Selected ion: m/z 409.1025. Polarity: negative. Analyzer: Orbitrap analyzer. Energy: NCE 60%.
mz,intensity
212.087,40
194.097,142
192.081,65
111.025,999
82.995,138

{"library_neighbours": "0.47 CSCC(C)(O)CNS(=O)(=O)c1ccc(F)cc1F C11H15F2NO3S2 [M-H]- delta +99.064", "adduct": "[M-H]-", "neutral_mass": "410.1100", "candidate_formulas": "C15H27N2O5PS2 (-0.3 ppm), C22H19FN2O3S (-0.6 ppm), C10H28ClN6O3PS2 (+1.8 ppm), C13H25ClF2N2O6S (+1.9 ppm); 107 CHNOPSFCl formulas within 5 ppm", "formula": "C22H19FN2O3S", "fragments": "212.087 C14H11FN-, 194.097 C14H12N-, 111.025 C6H4FO-, 82.995 C4H3S-", "smiles": "c1ccc(F)c(OCC(=O)Nc2ccc3c(c2)CN(C(=O)c2cccs2)CC3)c1"}
